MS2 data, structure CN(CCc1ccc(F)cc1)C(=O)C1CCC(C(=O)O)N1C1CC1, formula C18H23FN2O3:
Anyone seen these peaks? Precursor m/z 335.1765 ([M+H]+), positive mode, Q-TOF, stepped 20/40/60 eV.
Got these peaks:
Product m/z	I(rel)	Annotation
68.0497	11	C4H6N+
108.0811	31	C7H10N+
110.0966	12	C7H12N+
154.0870	100
249.1407	10	C14H18FN2O+
289.1716	17	C17H22FN2O+
335.1768	26	C18H24FN2O3+
CCS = 172.8
